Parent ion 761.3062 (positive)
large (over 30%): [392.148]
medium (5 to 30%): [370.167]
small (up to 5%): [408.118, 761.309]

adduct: [2M+Na]+
formula: C21H23NO5
instrument: Bruker timsTOF Pro 2
collision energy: 20 eV
ccs: 275.0
